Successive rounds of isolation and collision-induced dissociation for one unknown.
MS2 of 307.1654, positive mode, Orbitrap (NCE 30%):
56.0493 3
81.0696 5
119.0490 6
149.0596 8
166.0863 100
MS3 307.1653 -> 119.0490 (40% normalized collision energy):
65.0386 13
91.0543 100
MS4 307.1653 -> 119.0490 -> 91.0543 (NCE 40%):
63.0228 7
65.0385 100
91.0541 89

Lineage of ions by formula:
C16H23N2O4+ -(C8H16N2O3)-> C8H7O+ -(CO)-> C7H7+
Question: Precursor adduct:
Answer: [M+H]+
Question: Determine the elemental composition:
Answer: C16H22N2O4
Question: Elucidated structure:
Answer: O=C(NCC1COc2ccccc2O1)NC1CCC(O)CC1
